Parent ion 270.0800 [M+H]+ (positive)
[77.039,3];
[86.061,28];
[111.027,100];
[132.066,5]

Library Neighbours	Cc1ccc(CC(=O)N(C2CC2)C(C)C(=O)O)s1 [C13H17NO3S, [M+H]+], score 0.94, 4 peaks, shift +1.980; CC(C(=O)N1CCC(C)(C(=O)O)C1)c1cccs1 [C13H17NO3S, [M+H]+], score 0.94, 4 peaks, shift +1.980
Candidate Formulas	C10H9F2N5O2 (+1.1 ppm), C12H15NO4S (+2.0 ppm), C13H11N5S (-2.9 ppm), C13H16FNS2 (+7.1 ppm); 22 CHNOPSFCl formulas within 10 ppm
Formula	C12H15NO4S
Fragments	132.066 C5H10NO3+; 111.027 C6H7S+; 86.061 C4H8NO+
Smiles	Cc1ccc(CC(=O)N2CCOCC2C(=O)O)s1
Instrument	Bruker timsTOF Pro 2
Collision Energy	40 eV
Ccs	158.4
